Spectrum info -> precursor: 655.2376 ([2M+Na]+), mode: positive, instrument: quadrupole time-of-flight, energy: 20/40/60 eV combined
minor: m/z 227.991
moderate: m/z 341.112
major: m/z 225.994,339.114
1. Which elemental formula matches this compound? C17H20N2O2S
2. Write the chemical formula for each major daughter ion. 225.994 C10H5NNaO2S+
3. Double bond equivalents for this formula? 9
4. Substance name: 3-(2-ethylpiperidine-1-carbonyl)-6-(thiophen-2-yl)-1,2-dihydropyridin-2-one
5. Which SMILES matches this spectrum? CCC1CCCCN1C(=O)c1ccc(-c2cccs2)[nH]c1=O
